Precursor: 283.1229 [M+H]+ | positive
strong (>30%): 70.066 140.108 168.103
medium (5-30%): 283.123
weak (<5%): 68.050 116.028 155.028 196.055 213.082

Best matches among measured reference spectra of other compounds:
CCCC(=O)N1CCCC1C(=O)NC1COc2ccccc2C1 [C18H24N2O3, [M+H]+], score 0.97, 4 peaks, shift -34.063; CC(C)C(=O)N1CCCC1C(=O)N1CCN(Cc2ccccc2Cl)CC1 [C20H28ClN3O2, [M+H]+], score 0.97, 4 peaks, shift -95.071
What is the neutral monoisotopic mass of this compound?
282.1150
Molecular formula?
C12H18N4O2S
Diagnostic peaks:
70.066 = pyrrolinium (proline/pyrrolidine immonium)
Propose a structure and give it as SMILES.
CCCC(=O)N1CCCC1C(=O)Nc1nc(C)ns1
Which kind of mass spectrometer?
Bruker timsTOF Pro 2
Which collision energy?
stepped 20/40/60 eV
Collision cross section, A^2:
165.1
